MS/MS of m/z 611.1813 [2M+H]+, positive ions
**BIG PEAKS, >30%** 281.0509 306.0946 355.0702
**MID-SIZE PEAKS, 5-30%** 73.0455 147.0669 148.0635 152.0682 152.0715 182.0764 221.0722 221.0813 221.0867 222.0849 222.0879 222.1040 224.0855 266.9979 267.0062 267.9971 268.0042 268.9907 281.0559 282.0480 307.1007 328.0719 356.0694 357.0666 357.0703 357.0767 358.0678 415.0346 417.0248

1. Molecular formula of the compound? C13H14F3NO4
2. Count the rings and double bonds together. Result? 6
3. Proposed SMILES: FC(F)(F)COCCC(=O)Nc1ccc2c(c1)OCCO2
4. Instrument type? Bruker timsTOF Pro 2
5. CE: 40 eV
6. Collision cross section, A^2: 230.1
